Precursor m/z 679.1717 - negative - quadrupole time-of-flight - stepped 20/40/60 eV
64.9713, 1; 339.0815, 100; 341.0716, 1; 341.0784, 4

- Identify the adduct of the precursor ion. [2M-H]-
- Which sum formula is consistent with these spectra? C18H16N2O3S
- Annotation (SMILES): NC(=O)c1cccc(CNS(=O)(=O)c2cccc3ccccc23)c1
